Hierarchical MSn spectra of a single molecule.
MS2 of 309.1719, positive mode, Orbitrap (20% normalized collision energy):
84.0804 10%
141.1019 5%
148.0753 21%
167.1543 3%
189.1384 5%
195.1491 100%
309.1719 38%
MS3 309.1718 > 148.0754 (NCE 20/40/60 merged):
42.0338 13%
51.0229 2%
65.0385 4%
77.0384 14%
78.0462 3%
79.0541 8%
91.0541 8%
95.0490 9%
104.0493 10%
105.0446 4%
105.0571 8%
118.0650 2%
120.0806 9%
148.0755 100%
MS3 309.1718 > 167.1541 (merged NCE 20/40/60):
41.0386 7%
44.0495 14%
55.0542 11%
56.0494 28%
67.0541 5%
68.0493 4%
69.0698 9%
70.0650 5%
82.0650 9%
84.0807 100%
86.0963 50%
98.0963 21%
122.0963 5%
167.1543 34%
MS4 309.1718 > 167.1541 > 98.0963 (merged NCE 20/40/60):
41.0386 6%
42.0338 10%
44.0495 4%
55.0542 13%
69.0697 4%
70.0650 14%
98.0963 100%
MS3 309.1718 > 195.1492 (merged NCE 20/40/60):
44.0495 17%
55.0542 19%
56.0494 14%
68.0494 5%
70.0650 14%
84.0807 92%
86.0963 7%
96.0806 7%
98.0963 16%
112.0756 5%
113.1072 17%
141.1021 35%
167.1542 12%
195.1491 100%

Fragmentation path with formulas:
C15H22FN4O2+ -(C6H12FN3O)-> C9H10NO+
C15H22FN4O2+ -(C5H3FN2O2)-> C10H19N2+ -(C4H7N)-> C6H12N+
C15H22FN4O2+ -(C4H3FN2O)-> C11H19N2O+
Adduct: [M+H]+
Formula: C15H21FN4O2
Smiles: O=C1NCCCCC1N1CCC(Oc2ncc(F)cn2)CC1
